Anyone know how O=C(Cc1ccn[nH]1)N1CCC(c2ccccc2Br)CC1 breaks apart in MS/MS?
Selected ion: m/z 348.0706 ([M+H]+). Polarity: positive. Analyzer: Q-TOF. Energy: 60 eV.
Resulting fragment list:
81.045:100 115.053:2 116.063:16 127.055:3 128.062:6 129.070:53 143.085:5 144.095:9 168.965:30 240.039:24
